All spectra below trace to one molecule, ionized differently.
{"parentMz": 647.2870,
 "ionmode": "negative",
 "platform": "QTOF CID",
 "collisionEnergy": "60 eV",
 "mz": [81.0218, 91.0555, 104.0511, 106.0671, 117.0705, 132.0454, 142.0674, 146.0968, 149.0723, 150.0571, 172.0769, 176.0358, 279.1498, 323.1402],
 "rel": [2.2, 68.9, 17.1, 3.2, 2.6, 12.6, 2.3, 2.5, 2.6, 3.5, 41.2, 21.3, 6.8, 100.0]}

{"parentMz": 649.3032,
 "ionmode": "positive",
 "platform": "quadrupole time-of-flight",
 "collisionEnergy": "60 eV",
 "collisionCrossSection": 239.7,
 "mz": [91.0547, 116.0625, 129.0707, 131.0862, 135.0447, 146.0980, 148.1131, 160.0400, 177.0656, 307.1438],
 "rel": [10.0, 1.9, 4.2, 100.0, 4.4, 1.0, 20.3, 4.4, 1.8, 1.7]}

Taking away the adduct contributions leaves 324.1471 from 647.2870 as [2M-H]-, 324.1480 from 649.3032 as [2M+H]+.
{"formula": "C19H20N2O3", "fragments": "from the [2M+H]+ precursor, 160.0400 C9H6NO2+; 148.1131 C10H14N+; 135.0447 C8H7O2+; 131.0862 C10H11+; 91.0547 C7H7+", "smiles": "O=C(NCc1cccc(C(=O)O)c1)NCC1CC1c1ccccc1"}
